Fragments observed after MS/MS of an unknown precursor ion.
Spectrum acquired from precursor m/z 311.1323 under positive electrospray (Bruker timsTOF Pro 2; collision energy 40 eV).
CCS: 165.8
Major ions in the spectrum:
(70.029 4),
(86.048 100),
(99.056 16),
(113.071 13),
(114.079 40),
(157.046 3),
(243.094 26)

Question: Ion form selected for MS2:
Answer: [M+H]+
Question: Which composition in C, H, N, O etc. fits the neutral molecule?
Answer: C14H16F2N4O2
Question: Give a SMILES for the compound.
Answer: O=C(NCCOc1ccc(F)cc1F)NCCn1ccnc1
